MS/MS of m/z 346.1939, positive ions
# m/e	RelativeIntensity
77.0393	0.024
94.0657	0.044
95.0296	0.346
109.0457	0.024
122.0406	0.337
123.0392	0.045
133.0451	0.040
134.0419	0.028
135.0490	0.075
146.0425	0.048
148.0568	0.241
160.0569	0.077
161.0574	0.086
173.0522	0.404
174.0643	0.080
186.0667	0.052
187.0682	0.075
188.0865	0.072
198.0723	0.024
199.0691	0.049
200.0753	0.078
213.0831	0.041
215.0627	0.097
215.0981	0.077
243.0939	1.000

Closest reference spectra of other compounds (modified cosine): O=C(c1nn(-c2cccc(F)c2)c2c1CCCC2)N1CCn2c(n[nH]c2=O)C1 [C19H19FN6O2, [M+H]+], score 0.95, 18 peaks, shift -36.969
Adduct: [M+H]+
Monoisotopic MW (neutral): 345.1853
Formulas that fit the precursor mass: C17H29FNO3P (-0.8 ppm), C19H24FN3O2 (+4.0 ppm), C14H22F3N7 (-6.5 ppm), C22H23N3O (+7.3 ppm); 39 CHNOPSFCl formulas within 10 ppm
Predicted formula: C19H24FN3O2
Determine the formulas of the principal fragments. 243.0939 C14H12FN2O+, 215.0981 C13H12FN2+, 215.0627 C12H8FN2O+, 200.0753 C12H9FN2+, 187.0682 C11H8FN2+, 186.0667 C10H8N3O+, 173.0522 C10H6FN2+, 95.0296 C6H4F+
Any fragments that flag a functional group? 109.0457 = fluorobenzyl
Moieties: amide, alcohol, benzene ring, pyrazole, aryl fluoride
Compound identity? 1-(4-fluorophenyl)-N-(2-hydroxypentyl)-4,5,6,7-tetrahydro-1H-indazole-3-carboxamide
Annotation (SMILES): CCCC(O)CNC(=O)c1nn(-c2ccc(F)cc2)c2c1CCCC2
MS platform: Bruker timsTOF Pro 2
Which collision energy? 60 eV
